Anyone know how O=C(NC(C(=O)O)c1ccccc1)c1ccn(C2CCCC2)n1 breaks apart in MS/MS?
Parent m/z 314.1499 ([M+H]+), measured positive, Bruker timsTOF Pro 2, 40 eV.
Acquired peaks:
+++ over 30%: [95.025 [C4H3N2O+], 163.087 [C9H11N2O+]]
++ 5 to 30%: [106.066 [C7H8N+]]
+ up to 5%: [79.055 [C6H7+]]
Ion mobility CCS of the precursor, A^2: 177.3
